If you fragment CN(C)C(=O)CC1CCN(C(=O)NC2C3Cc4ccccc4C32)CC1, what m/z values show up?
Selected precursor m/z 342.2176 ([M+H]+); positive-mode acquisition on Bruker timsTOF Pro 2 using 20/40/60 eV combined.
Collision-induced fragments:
# s (over 30%)
197.129 [C10H17N2O2+]
# m (5 to 30%)
72.045 [C3H6NO+]	129.070 [C10H9+]	154.123 [C9H16NO+]
# w (up to 5%)
82.066 [C5H8N+]	152.071 [C8H10NO2+]	342.218 [C20H28N3O2+]
Ion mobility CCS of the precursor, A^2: 187.2
